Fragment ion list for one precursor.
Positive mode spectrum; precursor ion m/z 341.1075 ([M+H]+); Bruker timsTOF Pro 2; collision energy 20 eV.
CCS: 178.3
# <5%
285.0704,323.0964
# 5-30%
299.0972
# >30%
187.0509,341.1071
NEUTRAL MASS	340.0994
FRAGMENTS	299.0972 C15H15N4OS+, 187.0509 C10H7N2O2+
FORMULA	C17H16N4O2S
SMILES	Cc1nnc(-c2ccccc2C(=O)Nc2nc3c(s2)CCCC3)o1
